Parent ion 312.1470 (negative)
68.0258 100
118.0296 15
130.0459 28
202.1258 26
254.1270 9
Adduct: [M-H]-
Formula: C16H19N5O2
Fragments: 118.0296 C7H4NO-; 68.0258 C2H2N3-
Smiles: O=C(NCc1ccc(C(=O)N2CCCCC2)cc1)c1c[nH]nn1
Instrument: Bruker timsTOF Pro 2
Collision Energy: 60 eV
Ccs: 188.0
